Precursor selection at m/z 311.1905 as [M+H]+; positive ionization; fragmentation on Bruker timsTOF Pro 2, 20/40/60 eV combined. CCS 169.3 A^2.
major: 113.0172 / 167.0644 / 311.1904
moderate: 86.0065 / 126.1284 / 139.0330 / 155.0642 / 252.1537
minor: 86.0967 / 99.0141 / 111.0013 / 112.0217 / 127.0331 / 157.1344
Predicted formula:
C15H26N4OS
Compound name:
N,4-dimethyl-2-{[1-(1,3-thiazol-2-yl)piperidin-4-yl]amino}pentanamide
Proposed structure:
CC(C)CC(NC1CCN(c2nccs2)CC1)C(=O)NC
